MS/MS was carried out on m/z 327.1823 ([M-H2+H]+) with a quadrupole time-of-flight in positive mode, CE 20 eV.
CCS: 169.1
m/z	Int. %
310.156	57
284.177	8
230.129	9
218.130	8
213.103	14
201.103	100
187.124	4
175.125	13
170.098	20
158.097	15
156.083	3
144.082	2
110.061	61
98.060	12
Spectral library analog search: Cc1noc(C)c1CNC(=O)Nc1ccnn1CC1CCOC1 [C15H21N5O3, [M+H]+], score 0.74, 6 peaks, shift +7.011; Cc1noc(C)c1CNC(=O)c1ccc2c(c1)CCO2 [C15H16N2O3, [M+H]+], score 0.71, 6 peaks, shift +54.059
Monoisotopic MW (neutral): 328.1899
What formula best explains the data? C18H24N4O2
Identify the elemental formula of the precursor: C18H23N4O2+
Which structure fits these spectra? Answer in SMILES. Cc1cnc(C(=O)NC2CCOC2c2ccnn2C(C)C)cc1C
